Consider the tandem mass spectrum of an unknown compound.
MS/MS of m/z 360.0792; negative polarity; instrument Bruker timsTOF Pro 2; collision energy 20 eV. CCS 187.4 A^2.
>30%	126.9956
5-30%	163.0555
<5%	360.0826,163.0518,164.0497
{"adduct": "[M-H]-", "formula": "C14H20ClN3O4S", "smiles": "O=C(NCCOc1cccc(Cl)c1)N1CCN(S(C)(=O)=O)CC1"}
